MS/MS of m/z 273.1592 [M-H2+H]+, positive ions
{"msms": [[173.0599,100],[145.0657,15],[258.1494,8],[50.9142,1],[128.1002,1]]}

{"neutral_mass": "274.1681", "formula": "C16H22N2O2", "precursor_ion": "C16H21N2O2+", "fragments": "258.1494 C16H20NO2+; 173.0599 C11H9O2+; 145.0657 C10H9O+", "smiles": "NC1CCCN(C(=O)CC2OCCc3ccccc32)C1", "instrument": "Bruker timsTOF Pro 2", "collision_energy": "20 eV", "ccs": "164.8"}
